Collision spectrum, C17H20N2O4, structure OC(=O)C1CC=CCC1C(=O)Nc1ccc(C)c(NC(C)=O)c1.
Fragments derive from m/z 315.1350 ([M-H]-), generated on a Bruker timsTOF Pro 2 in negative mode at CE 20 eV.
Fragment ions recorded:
x=315.135 y=100; x=151.040 y=100; x=163.088 y=69; x=271.146 y=60; x=297.125 y=35; x=107.050 y=10; x=269.130 y=5; x=189.066 y=5; x=121.078 y=4; x=133.030 y=4; x=255.115 y=2
